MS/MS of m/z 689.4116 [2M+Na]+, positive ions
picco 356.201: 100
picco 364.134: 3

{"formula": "C20H28FNO2", "precursor_ion": "C40H56F2N2NaO4+", "instrument": "Bruker timsTOF Pro 2", "collision_energy": "20/40/60 eV combined", "ccs": "269.7"}
